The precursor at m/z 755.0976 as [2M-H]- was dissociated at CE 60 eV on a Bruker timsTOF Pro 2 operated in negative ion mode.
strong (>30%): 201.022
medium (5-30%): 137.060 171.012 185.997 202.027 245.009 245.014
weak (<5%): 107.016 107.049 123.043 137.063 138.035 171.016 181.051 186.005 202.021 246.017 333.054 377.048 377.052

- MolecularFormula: C16H14N2O7S
- Structure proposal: COc1cc(S(=O)(=O)Nc2cc(C#N)ccc2O)cc(C(=O)O)c1OC
